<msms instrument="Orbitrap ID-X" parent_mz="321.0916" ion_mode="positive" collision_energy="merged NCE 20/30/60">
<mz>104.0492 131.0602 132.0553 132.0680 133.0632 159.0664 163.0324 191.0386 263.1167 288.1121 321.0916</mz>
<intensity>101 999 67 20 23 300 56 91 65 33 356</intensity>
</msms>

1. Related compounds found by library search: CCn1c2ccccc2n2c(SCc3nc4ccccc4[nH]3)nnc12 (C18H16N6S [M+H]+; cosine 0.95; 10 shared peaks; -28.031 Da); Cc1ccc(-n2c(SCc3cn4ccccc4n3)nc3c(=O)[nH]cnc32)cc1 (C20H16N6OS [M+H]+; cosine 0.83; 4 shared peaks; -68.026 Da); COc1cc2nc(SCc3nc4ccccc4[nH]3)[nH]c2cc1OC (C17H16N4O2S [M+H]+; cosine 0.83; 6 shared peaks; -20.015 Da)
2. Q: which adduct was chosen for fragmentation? [M+H]+
3. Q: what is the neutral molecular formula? C16H12N6S
4. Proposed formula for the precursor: C16H13N6S+
5. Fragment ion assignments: 191.0386 C8H7N4S+; 163.0324 C8H7N2S+; 159.0664 C8H7N4+; 131.0602 C8H7N2+
6. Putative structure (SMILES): c1cccc2nc3[nH]nc(SCc4nc5ccccc5[nH]4)n3c12
7. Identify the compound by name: 3-[(1H-benzimidazol-2-ylmethyl)sulfanyl]-9H-[1,2,4]triazolo[4,3-a]benzimidazole
